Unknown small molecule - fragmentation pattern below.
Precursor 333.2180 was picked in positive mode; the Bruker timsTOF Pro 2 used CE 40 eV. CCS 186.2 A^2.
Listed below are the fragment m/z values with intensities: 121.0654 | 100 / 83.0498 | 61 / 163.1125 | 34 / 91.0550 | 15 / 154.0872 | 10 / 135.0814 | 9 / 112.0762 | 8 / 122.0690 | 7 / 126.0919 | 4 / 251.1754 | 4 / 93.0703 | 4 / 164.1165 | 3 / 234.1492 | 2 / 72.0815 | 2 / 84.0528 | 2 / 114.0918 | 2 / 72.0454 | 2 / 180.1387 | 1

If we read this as [M+H]+, the neutral should be 333.2180 - 1.0073 = 332.2107 Da.
Within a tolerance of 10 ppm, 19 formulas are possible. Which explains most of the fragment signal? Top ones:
C12H28N8OS +0.1 ppm, 90%
C19H28N2O3 +2.2 ppm, 96%
C13H29N6O2P +5.3 ppm, 94%
C12H25FN8O2 +6.8 ppm, 95%
Preferred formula C19H28N2O3 -- +2.2 ppm, RDBE 7, strongest fragment support.
Interpretation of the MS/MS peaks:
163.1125 C11H15O+, loss of C8H14N2O2
154.0872 C8H12NO2+, loss of C11H17NO
135.0814 C9H11O+, loss of C10H18N2O2
91.0550 C7H7+, loss of C12H22N2O3
83.0498 C5H7O+, loss of C14H22N2O2
Candidate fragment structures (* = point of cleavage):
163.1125 *CC(C)(C)c1ccccc1OC
154.0872 *C(=O)CCNC(=O)C1CC1C
83.0498 *C(=O)C1CC1C
Hence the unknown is N(CCC(=O)NCC(C)(C)c1ccccc1OC)C(=O)C1CC1C, corresponding to C19H28N2O3.
